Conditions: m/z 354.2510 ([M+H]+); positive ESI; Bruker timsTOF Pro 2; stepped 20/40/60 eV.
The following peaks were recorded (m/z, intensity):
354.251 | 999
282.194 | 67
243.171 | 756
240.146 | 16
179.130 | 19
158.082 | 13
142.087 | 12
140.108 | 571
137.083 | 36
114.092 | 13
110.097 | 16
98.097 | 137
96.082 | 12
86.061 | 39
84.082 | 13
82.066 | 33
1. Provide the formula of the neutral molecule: C17H31N5O3
2. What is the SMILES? CC(C)n1ncnc1CN1CC(COCC(=O)N(C)C)OC(C)(C)C1
